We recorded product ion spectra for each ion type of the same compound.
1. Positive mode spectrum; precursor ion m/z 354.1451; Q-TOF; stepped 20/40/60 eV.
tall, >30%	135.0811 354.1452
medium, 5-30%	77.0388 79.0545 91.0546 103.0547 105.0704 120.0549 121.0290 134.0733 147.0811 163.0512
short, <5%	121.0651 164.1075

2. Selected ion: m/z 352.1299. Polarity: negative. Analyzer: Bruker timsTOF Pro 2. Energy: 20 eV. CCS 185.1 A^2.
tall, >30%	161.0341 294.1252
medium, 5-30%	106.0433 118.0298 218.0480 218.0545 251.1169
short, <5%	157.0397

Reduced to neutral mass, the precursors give 353.1378 from 354.1451 as [M+H]+; 353.1372 from 352.1299 as [M-H]-.
{"formula": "C19H19N3O4", "fragments": "from the [M-H]- precursor, 294.1252 C17H16N3O2-, 161.0341 C8H5N2O2-, 118.0298 C7H4NO-", "smiles": "COc1ccc(CCNC(=O)COc2ccc(-c3nnco3)cc2)cc1", "name": "N-[2-(4-methoxyphenyl)ethyl]-2-[4-(1,3,4-oxadiazol-2-yl)phenoxy]acetamide"}
